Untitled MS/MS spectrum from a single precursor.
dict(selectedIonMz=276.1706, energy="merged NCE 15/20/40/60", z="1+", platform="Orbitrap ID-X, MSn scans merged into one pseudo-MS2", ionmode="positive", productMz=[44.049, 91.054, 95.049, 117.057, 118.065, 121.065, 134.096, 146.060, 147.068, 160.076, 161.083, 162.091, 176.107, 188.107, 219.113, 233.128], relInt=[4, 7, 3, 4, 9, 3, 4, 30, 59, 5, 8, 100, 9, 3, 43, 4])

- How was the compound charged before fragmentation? [M+H]+
- Top-ranked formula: C15H21N3O2
- Compound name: physostigmine
- Structure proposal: CNC(=O)Oc1ccc2c(c1)C1(C)CCN(C)C1N2C
- Source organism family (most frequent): Streptomycetaceae
